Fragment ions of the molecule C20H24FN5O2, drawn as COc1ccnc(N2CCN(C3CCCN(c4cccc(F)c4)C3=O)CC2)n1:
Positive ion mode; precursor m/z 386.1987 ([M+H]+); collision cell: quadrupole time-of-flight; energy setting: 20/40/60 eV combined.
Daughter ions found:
| m/z | rel. int. |
|---|---|
| 83.061 | 2 |
| 95.030 | 2 |
| 95.061 | 5 |
| 96.045 | 3 |
| 109.040 | 7 |
| 122.041 | 6 |
| 124.087 | 3 |
| 126.067 | 2 |
| 152.082 | 73 |
| 162.070 | 3 |
| 164.087 | 63 |
| 178.098 | 33 |
| 179.095 | 8 |
| 180.110 | 2 |
| 205.114 | 4 |
| 235.125 | 3 |
| 247.156 | 3 |
| 386.200 | 100 |
CCS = 196.6
